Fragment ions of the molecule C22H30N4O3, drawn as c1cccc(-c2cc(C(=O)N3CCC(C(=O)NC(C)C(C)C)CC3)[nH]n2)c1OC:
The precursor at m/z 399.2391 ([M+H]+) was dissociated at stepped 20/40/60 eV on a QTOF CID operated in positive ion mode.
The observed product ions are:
102.0472   3 / 111.0928   6 / 112.0768   3 / 115.0553   9 / 130.0424   11 / 186.0437   8 / 199.1816   5 / 201.0675   100 / 219.0775   3 / 284.1402   4 / 312.1358   6 / 399.2409   77
